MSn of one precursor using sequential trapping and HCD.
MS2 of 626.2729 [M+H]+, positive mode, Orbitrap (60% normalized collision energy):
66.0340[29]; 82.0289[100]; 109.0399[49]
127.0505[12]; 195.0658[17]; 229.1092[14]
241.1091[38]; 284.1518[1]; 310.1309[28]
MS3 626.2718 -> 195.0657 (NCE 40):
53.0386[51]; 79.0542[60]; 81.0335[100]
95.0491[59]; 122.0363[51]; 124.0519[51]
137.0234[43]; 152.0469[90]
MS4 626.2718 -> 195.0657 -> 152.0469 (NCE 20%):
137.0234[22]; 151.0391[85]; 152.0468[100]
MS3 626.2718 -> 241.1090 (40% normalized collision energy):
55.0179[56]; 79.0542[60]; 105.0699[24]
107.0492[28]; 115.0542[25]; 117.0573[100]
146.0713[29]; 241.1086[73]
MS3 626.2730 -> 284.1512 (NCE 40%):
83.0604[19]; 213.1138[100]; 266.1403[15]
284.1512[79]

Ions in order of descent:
C33H36N7O6+ -(C23H25N7O2)-> C10H11O4+ -(C2H3O)-> C8H8O3+
C33H36N7O6+ -(C20H23N3O5)-> C13H13N4O+
C33H36N7O6+ -(C18H18N2O5)-> C15H18N5O+
Chemical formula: C33H35N7O6. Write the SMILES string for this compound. C=CC(=O)Nc1cc(Nc2ncc(C(=O)Nc3cc(NC(=O)c4cc(OC)c(OC)c(OC)c4)ccc3C)c(NC)n2)ccc1C. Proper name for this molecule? CHMFL-BMX-078.
